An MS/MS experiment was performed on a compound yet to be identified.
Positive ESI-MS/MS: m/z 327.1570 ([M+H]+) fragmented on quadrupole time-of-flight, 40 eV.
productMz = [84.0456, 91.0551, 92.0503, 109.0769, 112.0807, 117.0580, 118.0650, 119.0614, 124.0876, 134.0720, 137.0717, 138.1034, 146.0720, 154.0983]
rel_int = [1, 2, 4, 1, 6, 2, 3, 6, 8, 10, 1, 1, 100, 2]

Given [M+H]+, one obtains M = 327.1570 - 1.0073 = 326.1497 Da.
Of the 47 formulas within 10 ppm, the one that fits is C16H18N6O2 (+1.8 ppm, RDBE 11).
Observed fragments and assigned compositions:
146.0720 C8H8N3+, loss of C8H11N3O2
134.0720 C7H8N3+, loss of C9H11N3O2
124.0876 C6H10N3+, loss of C10H9N3O2
92.0503 C6H6N+, loss of C10H13N5O2
Product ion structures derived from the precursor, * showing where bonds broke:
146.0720 *Cn1ncc2cc(C)cnc21
134.0720 *n1ncc2cc(C)cnc21
Hit: 1-ethyl-4-[5-({5-methyl-1H-pyrazolo[3,4-b]pyridin-1-yl}methyl)-1,2,4-oxadiazol-3-yl]pyrrolidin-2-one, C16H18N6O2, CCN1CC(c2noc(Cn3ncc4cc(C)cnc43)n2)CC1=O
